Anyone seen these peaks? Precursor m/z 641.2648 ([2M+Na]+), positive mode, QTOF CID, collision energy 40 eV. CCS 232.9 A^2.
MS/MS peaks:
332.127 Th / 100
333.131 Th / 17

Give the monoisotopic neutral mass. 309.1376
Best-fit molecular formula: C16H20FNO4
